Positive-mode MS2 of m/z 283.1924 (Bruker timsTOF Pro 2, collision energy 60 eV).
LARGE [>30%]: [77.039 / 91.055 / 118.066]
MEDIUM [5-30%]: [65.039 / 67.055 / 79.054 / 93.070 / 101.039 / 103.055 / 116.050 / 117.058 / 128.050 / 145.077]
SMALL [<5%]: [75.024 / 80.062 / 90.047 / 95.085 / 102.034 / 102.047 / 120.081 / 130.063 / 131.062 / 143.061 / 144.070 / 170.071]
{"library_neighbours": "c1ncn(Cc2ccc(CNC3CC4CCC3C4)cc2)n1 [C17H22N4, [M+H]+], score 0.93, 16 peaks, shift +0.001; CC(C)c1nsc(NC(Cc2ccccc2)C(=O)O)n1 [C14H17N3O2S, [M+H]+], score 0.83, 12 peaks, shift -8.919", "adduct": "[M+H]+", "neutral_mass": "282.1844", "formula": "C17H22N4", "diagnostic_ions": "91.055 = benzyl/tropylium, 77.039 = phenyl", "smiles": "c1ncn(Cc2ccc(CNC3CC4(CCC4)C3)cc2)n1"}
